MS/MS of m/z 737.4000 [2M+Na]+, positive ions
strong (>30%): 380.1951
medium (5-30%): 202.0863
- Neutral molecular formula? C20H27N3O3
- Major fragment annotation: 380.1951 C20H27N3NaO3+; 202.0863 C12H12NO2+
- What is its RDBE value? 9
- What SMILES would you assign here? CC(=O)NCC1CCN(C(=O)c2ccccc2N(C)C(=O)C2CC2)CC1
- MS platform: Bruker timsTOF Pro 2
- Energy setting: 40 eV
- CCS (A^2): 266.4
